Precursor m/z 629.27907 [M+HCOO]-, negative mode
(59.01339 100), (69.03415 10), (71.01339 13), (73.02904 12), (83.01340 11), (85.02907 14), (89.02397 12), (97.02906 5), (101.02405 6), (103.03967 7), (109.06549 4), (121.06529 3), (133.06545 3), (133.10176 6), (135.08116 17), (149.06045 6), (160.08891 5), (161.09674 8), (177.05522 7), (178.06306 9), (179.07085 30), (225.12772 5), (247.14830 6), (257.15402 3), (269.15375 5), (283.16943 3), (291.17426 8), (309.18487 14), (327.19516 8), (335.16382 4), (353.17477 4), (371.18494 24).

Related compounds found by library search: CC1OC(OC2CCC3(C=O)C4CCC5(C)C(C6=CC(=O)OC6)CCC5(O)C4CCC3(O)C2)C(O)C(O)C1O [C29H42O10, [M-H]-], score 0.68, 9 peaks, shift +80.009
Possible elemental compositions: C34H45FO3S2 (+2.5 ppm), C19H41F5N10OS2 (-3.0 ppm), C29H44O12 (-4.1 ppm); 229 CHNOPSFCl formulas within 5 ppm
Deduce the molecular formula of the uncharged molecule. C29H44O12
Lost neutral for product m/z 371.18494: C8H18O9
Total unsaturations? 8
Natural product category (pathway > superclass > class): Terpenoids > Steroids
Q: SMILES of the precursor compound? CC1OC(OC2CC(O)C3(CO)C4C(O)CC5(C)C(C6=CC(=O)OC6)CCC5(O)C4CCC3(O)C2)C(O)C(O)C1O
Substance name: ouabain
Organism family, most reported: Apocynaceae
MS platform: Orbitrap ID-X
Collision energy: NCE 60%
